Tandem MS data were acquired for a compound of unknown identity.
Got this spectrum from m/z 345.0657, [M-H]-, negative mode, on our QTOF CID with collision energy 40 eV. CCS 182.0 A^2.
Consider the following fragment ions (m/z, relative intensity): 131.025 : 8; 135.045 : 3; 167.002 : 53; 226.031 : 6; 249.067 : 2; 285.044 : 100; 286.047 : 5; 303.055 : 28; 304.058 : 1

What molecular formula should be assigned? C17H15ClN2O4. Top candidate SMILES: c1(Cl)ccc(NC(=O)c2cccc(C(=O)OC)c2)c(NC(C)=O)c1.
